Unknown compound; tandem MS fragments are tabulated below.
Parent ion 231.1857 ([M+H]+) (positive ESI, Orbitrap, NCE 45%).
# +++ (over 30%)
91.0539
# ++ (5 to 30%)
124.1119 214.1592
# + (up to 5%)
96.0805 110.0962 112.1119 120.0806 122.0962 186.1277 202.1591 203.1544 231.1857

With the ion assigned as [M+H]+, the free molecule has mass 231.1857 - 1.0073 = 230.1784.
Within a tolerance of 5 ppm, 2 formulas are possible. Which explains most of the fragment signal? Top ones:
C15H22N2 +0.5 ppm, 100%
C12H23FN2O -4.4 ppm, 24%
Assigning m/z 186.1277 as C13H16N+ works for C15H22N2; the same peak has no subformula in C12H23FN2O.
We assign C15H22N2, which fits the MS/MS peaks best (+0.5 ppm; RDBE = 6).
Consistent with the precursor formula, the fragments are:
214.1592 C15H20N+, loss of ammonia (H3N)
203.1544 C13H19N2+, loss of ethylene (C2H4)
186.1277 C13H16N+, loss of C2H7N
124.1119 C8H14N+, loss of C7H9N
122.0962 C8H12N+, loss of C7H11N
96.0805 C6H10N+, loss of C9H13N
91.0539 C7H7+, loss of C8H16N2; benzyl/tropylium
Fragments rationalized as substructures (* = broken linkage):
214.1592 *CCC1(C*)CCCCN1Cc1ccccc1
124.1119 *CCCCC1(*)CCNC1
96.0805 *CCC1(*)CCNC1
91.0539 *Cc1ccccc1
What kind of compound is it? Piperidines / Benzylpiperidines
Hence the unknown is c1ccc(CN2CCCCC23CCNC3)cc1, corresponding to C15H22N2.
